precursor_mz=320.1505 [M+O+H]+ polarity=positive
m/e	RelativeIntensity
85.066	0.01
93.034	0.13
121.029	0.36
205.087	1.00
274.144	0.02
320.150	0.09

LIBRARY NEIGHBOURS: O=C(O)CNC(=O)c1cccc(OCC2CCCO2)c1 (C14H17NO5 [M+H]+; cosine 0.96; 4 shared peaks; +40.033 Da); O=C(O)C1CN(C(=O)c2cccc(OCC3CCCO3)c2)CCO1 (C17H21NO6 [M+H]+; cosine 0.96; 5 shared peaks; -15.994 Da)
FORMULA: C15H18FN5O
SMILES: CNC(=O)C1CN(c2ncccc2F)CC1c1cnn(C)c1
INSTRUMENT: Bruker timsTOF Pro 2
COLLISION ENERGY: 20/40/60 eV combined
CCS: 173.7
